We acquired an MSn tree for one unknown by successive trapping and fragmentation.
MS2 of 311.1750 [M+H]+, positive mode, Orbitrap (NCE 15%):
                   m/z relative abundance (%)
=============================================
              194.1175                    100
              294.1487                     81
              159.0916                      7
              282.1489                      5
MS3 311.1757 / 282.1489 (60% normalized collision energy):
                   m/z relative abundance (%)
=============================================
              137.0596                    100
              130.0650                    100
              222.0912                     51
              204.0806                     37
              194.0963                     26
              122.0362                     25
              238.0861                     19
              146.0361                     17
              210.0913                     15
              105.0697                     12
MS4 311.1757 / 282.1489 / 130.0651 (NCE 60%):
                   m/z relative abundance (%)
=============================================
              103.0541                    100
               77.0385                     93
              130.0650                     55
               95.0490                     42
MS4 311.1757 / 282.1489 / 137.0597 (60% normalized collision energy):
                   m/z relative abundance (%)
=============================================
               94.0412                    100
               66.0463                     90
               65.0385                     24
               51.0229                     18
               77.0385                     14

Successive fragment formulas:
C19H23N2O2+, minus CH3N gives C18H20NO2+, minus C9H12O2 gives C9H8N+
C19H23N2O2+, minus CH3N gives C18H20NO2+, minus C10H11N gives C8H9O2+
Q: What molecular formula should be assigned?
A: C19H22N2O2
Q: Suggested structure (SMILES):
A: CCOc1ccc(C(CN)c2c[nH]c3ccccc23)cc1OC
